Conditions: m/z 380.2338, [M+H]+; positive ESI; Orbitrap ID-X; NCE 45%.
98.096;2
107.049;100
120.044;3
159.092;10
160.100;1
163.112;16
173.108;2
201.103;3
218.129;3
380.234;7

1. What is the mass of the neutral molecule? 379.2260
2. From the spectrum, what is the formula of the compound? C23H29N3O2
3. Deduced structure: CCCCOc1ccc(CNC(=O)CCc2ccc3nc(CC)[nH]c3c2)cc1
4. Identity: N-[(4-BUTOXYPHENYL)METHYL]-3-(2-ETHYL-1H-1,3-BENZODIAZOL-5-YL)PROPANAMIDE
